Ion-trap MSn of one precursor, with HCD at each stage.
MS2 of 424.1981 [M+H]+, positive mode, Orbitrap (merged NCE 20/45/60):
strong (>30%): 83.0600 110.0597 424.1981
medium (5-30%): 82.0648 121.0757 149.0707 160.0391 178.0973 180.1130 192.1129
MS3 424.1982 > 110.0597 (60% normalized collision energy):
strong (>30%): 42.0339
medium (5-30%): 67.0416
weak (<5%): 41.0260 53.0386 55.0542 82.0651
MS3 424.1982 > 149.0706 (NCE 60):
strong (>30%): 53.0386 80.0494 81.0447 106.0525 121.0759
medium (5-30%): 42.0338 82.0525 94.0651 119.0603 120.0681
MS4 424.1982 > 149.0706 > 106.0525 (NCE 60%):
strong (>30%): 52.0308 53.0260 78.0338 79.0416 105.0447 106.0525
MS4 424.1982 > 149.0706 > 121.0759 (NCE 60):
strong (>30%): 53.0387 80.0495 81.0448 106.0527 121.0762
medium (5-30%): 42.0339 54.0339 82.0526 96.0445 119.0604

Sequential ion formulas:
C22H26N5O4+ -(C16H18N4O3)-> C6H8NO+
C22H26N5O4+ -(C14H17N3O3)-> C8H9N2O+ -(C2H3O)-> C6H6N2+
C22H26N5O4+ -(C14H17N3O3)-> C8H9N2O+ -(CO)-> C7H9N2+
1. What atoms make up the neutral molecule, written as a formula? C22H25N5O4
2. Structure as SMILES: c1cccc2c1C(=O)N(CCCC(=O)NCC1CC(=O)N(C)C1c1nccn1C)C2=O
